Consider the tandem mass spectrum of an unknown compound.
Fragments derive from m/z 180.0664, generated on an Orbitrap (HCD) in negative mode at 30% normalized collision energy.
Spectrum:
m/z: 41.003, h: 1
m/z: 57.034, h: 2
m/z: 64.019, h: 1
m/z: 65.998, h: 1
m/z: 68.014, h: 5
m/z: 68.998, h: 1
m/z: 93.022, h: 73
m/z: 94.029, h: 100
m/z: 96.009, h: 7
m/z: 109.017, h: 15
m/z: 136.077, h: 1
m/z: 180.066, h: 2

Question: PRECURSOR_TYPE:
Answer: [M-H]-
Question: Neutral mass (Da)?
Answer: 181.0739
Question: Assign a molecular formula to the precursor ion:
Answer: C9H10NO3-
Question: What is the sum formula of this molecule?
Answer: C9H11NO3
Question: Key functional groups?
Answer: carboxylic acid; pyridine
Question: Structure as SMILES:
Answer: O=C(O)c1cncc(OC(C)C)c1
Question: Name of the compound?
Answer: 5-Isopropoxynicotinic acid
